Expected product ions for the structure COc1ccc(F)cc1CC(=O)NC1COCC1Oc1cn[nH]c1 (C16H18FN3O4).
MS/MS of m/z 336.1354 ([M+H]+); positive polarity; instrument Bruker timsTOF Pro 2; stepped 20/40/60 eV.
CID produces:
83.0295 ... 11
85.0401 ... 9
109.0450 ... 82
111.0601 ... 9
139.0556 ... 88
170.0927 ... 100
236.1084 ... 4
336.1356 ... 31
CCS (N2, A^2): 172.8
